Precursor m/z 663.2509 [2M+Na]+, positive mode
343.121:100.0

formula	C15H20N4O2S
instrument	Bruker timsTOF Pro 2
collision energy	20/40/60 eV combined
ccs	250.4
